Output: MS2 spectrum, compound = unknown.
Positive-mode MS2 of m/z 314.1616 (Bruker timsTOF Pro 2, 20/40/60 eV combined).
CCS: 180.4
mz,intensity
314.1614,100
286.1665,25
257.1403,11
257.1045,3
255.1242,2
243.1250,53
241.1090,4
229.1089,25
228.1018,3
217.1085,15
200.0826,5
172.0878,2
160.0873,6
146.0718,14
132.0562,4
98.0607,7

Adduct [M+H]+ -> M = 314.1616 - 1.0073 = 313.1543 Da
Even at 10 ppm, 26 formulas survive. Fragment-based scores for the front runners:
C16H19N5O2 +1.4 ppm, 100%
C16H27NOS2 +2.9 ppm, 96%
C14H24N3O3P -3.8 ppm, 95%
C15H23NO6 +5.7 ppm, 93%
Evidence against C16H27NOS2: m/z 200.0826 is matched only by C11H10N3O+ from C16H19N5O2.
Fragment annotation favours C16H19N5O2, with a +1.4 ppm error and RDBE of 10.
Proposed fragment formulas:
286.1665 C15H20N5O+, loss of carbon monoxide (CO)
243.1250 C13H15N4O+, loss of C3H5NO
229.1089 C12H13N4O+, loss of C4H7NO
217.1085 C11H13N4O+, loss of C5H7NO
146.0718 C8H8N3+, loss of C8H12N2O2
For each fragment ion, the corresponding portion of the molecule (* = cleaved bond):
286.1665 *CN(CCN(*)C)c1ccc(-c2nc(CC)cc(=O)[nH]2)cn1
217.1085 *N(*)c1ccc(-c2nc(CC)cc(=O)[nH]2)cn1
Answer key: 6-ethyl-2-[6-(4-methyl-3-oxopiperazin-1-yl)pyridin-3-yl]-3,4-dihydropyrimidin-4-one (C16H19N5O2); SMILES CCc1cc(=O)[nH]c(-c2ccc(N3CCN(C)C(=O)C3)nc2)n1
